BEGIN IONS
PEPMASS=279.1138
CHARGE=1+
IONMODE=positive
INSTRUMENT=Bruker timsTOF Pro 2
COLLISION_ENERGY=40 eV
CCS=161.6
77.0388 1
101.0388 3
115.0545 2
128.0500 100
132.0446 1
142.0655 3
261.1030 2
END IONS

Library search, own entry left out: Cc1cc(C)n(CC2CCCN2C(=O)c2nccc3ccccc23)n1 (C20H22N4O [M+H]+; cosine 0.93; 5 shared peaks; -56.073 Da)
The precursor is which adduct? [M+H]+
Predicted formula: C17H14N2O2
Which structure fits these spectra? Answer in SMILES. COc1ccccc1NC(=O)c1nccc2ccccc12
